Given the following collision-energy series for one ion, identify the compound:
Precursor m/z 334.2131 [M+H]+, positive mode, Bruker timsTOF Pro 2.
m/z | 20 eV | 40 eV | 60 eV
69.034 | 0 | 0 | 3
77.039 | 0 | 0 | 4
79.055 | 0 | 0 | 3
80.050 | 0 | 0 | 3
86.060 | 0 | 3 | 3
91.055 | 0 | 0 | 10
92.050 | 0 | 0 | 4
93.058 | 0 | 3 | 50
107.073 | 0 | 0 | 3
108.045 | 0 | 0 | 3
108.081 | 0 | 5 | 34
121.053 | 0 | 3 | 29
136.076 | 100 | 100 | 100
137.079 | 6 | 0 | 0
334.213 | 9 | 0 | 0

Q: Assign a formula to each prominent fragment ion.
136.076 C8H10NO+; 121.053 C7H7NO+; 108.081 C7H10N+; 93.058 C6H7N+; 91.055 C7H7+
Which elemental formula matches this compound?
C18H27N3O3
Resolved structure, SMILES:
CCc1c(C(=O)N2CCC(C3CCC(C(N)=O)O3)CC2)ccn1C
